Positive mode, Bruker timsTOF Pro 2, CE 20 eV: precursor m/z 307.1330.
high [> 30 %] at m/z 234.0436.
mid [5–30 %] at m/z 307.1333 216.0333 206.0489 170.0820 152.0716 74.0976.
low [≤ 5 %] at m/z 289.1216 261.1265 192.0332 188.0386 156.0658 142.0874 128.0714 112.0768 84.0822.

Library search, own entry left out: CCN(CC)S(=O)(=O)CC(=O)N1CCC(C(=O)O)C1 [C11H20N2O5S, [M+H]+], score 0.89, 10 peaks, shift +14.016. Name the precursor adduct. [M+H]+. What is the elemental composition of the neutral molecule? C12H22N2O5S. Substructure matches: carboxylic acid; amide; sulfonamide; piperidine. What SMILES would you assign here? CCN(CC)S(=O)(=O)CC(=O)N1CCCC(C(=O)O)C1.
